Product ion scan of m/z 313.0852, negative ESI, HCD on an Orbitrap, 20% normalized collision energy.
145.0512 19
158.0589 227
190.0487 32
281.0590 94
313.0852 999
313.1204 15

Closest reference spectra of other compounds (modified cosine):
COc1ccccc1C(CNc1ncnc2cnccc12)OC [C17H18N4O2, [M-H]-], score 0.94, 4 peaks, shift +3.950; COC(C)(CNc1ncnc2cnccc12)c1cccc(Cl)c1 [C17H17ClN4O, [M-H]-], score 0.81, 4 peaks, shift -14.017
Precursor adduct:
[M-H]-
Which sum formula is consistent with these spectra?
C16H15ClN4O
Composition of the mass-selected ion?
C16H14ClN4O-
Compound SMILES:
COC(CNc1ncnc2ncccc12)c1ccccc1Cl
